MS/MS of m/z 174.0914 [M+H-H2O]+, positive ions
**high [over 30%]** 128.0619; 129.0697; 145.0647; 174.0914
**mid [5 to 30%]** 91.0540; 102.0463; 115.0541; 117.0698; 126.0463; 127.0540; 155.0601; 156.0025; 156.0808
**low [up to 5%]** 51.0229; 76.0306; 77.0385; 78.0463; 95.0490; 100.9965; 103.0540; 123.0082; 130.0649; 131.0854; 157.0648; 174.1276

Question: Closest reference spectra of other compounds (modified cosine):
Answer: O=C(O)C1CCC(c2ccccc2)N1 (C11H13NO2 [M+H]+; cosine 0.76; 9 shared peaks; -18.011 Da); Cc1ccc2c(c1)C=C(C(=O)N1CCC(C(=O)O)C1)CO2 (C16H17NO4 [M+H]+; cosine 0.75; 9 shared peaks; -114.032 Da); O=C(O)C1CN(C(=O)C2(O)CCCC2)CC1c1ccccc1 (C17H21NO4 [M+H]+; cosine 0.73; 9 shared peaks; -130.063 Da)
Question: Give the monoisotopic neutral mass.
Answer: 191.0946
Question: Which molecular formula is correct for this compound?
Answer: C11H13NO2
Question: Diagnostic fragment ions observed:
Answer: 91.0540 = benzyl/tropylium
Question: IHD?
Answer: 6
Question: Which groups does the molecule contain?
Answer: carboxylic acid; secondary amine; benzene ring; pyrrolidine
Question: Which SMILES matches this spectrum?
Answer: O=C(O)C1CNCC1c1ccccc1
Question: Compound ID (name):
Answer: (3S,4R)-4-phenylpyrrolidine-3-carboxylic acid
Question: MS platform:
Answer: Orbitrap ID-X, MSn scans merged into one pseudo-MS2
Question: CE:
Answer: NCE 15/20/30/40/60 merged
